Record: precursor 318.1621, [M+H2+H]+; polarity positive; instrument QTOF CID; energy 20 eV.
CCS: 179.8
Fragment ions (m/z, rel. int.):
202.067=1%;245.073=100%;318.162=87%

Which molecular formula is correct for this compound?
C17H21N3OS
Assigned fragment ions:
245.073 C13H13N2OS+
Notes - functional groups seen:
amide, secondary amine, benzene ring, piperidine
Elucidated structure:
CC1(C)CNCCC1NC(=O)c1cc(-c2ccccc2)ns1
